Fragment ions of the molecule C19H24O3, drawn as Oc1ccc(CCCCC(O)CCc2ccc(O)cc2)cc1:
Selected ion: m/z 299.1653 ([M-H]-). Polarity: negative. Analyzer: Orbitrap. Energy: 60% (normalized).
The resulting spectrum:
strong (>30%): 93.034 106.042 119.050 121.066 177.092
medium (5-30%): 95.050 123.045 191.107
